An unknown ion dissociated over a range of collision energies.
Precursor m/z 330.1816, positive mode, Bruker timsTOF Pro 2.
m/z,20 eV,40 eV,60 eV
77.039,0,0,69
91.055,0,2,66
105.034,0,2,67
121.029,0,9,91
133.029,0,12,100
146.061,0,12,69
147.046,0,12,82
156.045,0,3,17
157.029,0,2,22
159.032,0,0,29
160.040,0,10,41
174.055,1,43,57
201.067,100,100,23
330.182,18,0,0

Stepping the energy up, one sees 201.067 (C11H9N2O2+) lose its lead to 133.029 (C8H5O2+).
Q: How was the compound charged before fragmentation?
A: [M+H]+
Q: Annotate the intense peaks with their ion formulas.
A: 201.067 C11H9N2O2+; 174.055 C10H8NO2+; 160.040 C9H6NO2+; 159.032 C9H5NO2+; 157.029 C10H5O2+; 156.045 C10H6NO+; 147.046 C9H7O2+; 146.061 C9H8NO+
Q: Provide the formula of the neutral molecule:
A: C18H23N3O3
Q: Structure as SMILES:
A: c1(C(=O)N2CCCC(OC)CC2)ccccc1Oc1cnn(C)c1
Q: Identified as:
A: 4-methoxy-1-{2-[(1-methyl-1H-pyrazol-4-yl)oxy]benzoyl}azepane
